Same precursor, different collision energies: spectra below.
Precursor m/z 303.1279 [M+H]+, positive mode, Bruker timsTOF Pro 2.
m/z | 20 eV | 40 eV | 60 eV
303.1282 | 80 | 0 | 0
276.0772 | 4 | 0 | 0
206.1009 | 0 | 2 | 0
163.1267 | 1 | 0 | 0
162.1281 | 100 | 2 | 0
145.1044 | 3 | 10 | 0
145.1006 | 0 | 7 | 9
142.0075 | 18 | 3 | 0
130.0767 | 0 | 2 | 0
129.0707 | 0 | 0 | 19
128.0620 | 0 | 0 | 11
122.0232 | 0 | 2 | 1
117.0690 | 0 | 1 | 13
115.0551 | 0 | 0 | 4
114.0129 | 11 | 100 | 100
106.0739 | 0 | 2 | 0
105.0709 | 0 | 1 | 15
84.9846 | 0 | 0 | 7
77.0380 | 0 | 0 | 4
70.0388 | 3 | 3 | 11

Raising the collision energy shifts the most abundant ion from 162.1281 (C11H16N+) to 114.0129 (C3H4N3S+).
FORMULA: C15H18N4OS
SMILES: Cc1ccccc1C1CCN(C(=O)CSc2nnc[nH]2)C1
